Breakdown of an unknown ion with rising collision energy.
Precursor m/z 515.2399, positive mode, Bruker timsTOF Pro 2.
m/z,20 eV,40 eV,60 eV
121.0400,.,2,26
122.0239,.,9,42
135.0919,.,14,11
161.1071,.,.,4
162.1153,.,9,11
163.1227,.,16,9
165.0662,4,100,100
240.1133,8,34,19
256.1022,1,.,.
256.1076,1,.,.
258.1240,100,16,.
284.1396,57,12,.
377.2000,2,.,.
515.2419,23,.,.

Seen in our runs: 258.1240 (C14H16N3O2+) tops the low-energy scan, 165.0662 (C8H9N2O2+) tops the high-energy scan.
- What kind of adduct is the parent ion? [2M+H]+
- Fragment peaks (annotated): 258.1240 C14H16N3O2+; 240.1133 C14H14N3O+; 165.0662 C8H9N2O2+; 135.0919 C8H11N2+; 122.0239 C6H4NO2+; 121.0400 C6H5N2O+
- Formula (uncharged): C14H15N3O2
- Structure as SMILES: CC1c2cccn2CCN1C(=O)c1cccnc1O
- Identify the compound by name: 3-{1-methyl-1H,2H,3H,4H-pyrrolo[1,2-a]pyrazine-2-carbonyl}pyridin-2-ol
